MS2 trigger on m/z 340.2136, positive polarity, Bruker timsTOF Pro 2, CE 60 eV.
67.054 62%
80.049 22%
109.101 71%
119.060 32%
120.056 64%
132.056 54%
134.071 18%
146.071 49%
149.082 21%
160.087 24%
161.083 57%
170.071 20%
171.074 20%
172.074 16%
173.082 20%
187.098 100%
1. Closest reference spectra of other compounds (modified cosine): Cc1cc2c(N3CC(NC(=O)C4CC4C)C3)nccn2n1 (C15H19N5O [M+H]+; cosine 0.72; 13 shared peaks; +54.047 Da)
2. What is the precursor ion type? [M+H]+
3. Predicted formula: C19H25N5O
4. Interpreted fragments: 187.098 C10H11N4+, 120.056 C6H6N3+, 109.101 C8H13+
5. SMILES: Cc1cc2c(N3CC(NC(=O)C4(C)CC5CCC4C5)C3)nccn2n1
6. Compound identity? 2-methyl-N-(1-{2-methylpyrazolo[1,5-a]pyrazin-4-yl}azetidin-3-yl)bicyclo[2.2.1]heptane-2-carboxamide
